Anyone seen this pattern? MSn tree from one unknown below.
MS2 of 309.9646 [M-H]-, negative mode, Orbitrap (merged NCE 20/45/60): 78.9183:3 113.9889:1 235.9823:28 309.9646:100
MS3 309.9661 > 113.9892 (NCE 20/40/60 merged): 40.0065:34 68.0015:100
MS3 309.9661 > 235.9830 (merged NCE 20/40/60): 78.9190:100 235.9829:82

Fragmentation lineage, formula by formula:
C11H9BrN3OS- -(C8H7BrN)-> C3H2N2OS-
C11H9BrN3OS- -(C2H2OS)-> C9H7BrN3-
Question: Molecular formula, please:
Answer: C11H10BrN3OS
Question: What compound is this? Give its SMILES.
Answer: CC(=NNC1=NC(=O)CS1)c1ccc(Br)cc1
